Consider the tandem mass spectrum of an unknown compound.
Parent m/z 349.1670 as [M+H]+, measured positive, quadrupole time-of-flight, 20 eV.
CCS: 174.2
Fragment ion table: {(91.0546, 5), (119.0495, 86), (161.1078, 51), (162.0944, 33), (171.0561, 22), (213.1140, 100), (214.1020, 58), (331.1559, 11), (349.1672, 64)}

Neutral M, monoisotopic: 348.1586. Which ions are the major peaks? 213.1140 C12H13N4+; 161.1078 C10H13N2+; 119.0495 C8H7O+. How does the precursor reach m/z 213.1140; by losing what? C8H8O2. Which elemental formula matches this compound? C20H20N4O2. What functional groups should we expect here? amide, benzene ring, pyrazole. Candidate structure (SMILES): Cc1cccc(C(=O)NCCNC(=O)c2cccc(-n3cccn3)c2)c1.
